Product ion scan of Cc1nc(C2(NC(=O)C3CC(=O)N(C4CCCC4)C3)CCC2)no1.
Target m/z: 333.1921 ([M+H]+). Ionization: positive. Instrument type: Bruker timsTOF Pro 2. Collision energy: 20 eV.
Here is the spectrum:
• (98.0969 37%) "C6H12N+"
• (137.0715 13%) "C7H9N2O+"
• (154.0977 7%) "C7H12N3O+"
• (181.0977 8%) "C9H13N2O2+"
• (236.1034 35%) "C11H14N3O3+"
• (249.1601 7%) "C14H21N2O2+"
• (265.1299 38%) "C12H17N4O3+"
• (333.1926 100%) "C17H25N4O3+"
